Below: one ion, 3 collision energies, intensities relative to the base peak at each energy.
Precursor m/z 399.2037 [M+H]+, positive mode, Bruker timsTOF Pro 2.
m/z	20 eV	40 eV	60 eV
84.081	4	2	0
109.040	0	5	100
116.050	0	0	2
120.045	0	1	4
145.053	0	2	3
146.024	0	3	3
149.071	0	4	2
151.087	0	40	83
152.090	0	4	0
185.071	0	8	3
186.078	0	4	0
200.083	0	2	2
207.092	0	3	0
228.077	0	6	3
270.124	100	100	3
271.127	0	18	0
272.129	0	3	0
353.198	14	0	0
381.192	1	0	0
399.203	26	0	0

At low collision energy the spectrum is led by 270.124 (C15H16N3O2+); at high energy, 109.040 (C5H5N2O+) takes over.
Label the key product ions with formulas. 353.198 C20H25N4O2+; 270.124 C15H16N3O2+; 151.087 C8H11N2O+; 109.040 C5H5N2O+. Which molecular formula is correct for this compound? C21H26N4O4. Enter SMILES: Cc1nn(C(C)C)cc1C(=O)Nc1cccc(C(=O)N2CCCCC2C(=O)O)c1.
